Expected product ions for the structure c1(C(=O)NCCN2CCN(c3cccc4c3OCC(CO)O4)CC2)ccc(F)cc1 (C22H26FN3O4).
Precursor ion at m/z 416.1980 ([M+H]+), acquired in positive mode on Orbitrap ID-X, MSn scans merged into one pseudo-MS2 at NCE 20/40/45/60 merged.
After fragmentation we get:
strong (>30%): 75.023 [C6H3+] 113.040 123.024 [C7H4FO+] 166.066 [C9H9FNO+]
medium (5-30%): 95.029 [C6H4F+] 119.086 123.035 251.139 [C13H19N2O3+] 416.198 [C22H27FN3O4+]
weak (<5%): 74.015 91.054 [C7H7+] 120.089 208.097 [C11H14NO3+]
